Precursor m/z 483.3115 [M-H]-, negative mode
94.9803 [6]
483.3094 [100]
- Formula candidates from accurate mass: C30H44O5 (-0.2 ppm), C23H44N6O3S (-1.6 ppm), C25H45ClF4N2 (-4.1 ppm), C24H46F2O7 (-4.9 ppm); 42 CHNOPSFCl formulas within 5 ppm
- Provide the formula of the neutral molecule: C30H44O5
- Instrument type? Orbitrap ID-X
- Energy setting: NCE 20%
